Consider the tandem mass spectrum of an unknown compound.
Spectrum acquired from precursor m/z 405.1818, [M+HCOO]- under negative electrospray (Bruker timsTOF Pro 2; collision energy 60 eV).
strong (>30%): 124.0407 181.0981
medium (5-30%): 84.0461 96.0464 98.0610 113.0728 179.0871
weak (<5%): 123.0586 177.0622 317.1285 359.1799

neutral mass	360.1838
formula	C23H24N2O2
rdbe	13
groups	amide, benzene ring
smiles	O=C(CNC(=O)C1CC1)NCC1CC2c3ccccc3C1c1ccccc12
